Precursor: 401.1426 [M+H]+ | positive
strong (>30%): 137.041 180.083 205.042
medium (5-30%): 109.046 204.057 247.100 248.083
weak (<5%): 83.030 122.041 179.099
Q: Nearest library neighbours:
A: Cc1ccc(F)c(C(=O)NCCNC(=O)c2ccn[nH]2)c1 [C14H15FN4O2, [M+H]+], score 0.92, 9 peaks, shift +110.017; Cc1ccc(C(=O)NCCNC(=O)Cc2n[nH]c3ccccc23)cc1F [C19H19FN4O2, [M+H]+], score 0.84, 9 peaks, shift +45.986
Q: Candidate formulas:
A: C20H18F2N4O3 (+1.6 ppm), C15H21FN6O4S (+6.1 ppm), C9H24ClF3N8O2S (-7.6 ppm), C19H26ClFN2O2S (-8.6 ppm), C18H25F5S2 (+8.8 ppm); 159 CHNOPSFCl formulas within 10 ppm
Q: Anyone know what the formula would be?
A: C20H18F2N4O3
Q: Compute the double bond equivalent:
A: 13
Q: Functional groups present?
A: amide; benzene ring; pyrazole; aryl fluoride
Q: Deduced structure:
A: c1(F)cc(C(=O)NCCNC(=O)c2nn(-c3ccc(F)cc3)cc2O)ccc1C
Q: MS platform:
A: Bruker timsTOF Pro 2
Q: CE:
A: 40 eV
Q: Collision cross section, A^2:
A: 201.3
